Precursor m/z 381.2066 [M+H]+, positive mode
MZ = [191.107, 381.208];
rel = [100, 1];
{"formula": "C24H28O4", "class": "Furanones", "np_class": "Polyketides; Cyclic polyketides", "smiles": "CCCC=C1OC(=O)C2=C1CCC1C3C=C4C(=O)OC(=CCCC)C4(CC3)C21", "name": "Levistilide A", "reported_from": "Ligusticum striatum, Ligusticum sinense, Ligusticum porteri, Ligusticum tenuissimum and 4 more", "instrument": "Orbitrap ID-X", "collision_energy": "NCE 15%"}
